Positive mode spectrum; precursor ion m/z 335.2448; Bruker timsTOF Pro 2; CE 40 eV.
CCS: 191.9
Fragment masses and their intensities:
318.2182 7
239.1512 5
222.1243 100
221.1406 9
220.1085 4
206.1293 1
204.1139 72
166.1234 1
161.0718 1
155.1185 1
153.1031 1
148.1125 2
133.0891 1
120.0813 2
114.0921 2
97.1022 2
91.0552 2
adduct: [M+H]+
precursor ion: C18H31N4O2+
neutral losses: H3N (ammonia) to 318.2182
formula: C18H30N4O2
groups: amide, tertiary amine, piperidine, pyrazole
smiles: NC(=O)c1cc(C2CCCN(CCOC3CCCCCC3)C2)n[nH]1
